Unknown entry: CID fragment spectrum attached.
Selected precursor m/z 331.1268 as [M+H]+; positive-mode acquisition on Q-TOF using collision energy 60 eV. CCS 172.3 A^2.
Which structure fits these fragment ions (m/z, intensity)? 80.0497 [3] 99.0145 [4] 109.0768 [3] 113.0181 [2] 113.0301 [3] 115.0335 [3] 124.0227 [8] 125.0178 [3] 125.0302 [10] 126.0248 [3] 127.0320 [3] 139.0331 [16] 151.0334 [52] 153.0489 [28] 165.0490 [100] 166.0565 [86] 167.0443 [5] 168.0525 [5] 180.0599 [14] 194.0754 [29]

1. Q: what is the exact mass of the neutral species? 330.1184
2. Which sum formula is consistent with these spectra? C13H22N4O2S2
3. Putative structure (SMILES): CCN(CC)S(=O)(=O)N(C)Cc1c(C)nc2sc(C)cn12
